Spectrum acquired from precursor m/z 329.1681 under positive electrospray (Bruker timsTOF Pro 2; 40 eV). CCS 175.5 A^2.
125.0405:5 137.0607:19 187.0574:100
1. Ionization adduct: [M+H]+
2. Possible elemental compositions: C16H22F2N2O3 (+3.0 ppm), C20H25O2P (+4.9 ppm), C24H21F (-5.8 ppm); 43 CHNOPSFCl formulas within 10 ppm
3. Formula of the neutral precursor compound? C16H22F2N2O3
4. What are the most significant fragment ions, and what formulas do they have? 187.0574 C9H9F2O2+
5. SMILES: CNC(=O)C1CCCN(Cc2ccc(OC)c(OC(F)F)c2)C1
